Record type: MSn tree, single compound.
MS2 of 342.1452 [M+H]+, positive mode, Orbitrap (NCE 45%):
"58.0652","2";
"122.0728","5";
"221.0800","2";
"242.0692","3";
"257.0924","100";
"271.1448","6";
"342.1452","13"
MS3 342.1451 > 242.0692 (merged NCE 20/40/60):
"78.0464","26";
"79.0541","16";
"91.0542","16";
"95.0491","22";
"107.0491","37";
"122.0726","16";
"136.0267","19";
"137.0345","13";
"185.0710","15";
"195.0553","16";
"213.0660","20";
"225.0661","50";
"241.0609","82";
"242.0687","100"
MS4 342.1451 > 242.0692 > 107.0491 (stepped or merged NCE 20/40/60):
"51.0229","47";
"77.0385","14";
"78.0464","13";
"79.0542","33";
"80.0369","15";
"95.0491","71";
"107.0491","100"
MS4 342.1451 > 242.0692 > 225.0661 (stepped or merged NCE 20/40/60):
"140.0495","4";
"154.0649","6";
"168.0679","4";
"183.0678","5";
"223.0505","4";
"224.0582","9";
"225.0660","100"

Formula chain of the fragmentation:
C18H20N3O4+ -(C5H10NO)-> C13H10N2O3+ -(C6H3N2O2)-> C7H7O+
C18H20N3O4+ -(C5H10NO)-> C13H10N2O3+ -(HO)-> C13H9N2O2+
formula: C18H19N3O4
name: AUT1
smiles: c1(Oc2ccc(C)c(OC)c2)ccc(N2C(=O)NC(CC)C2=O)cn1
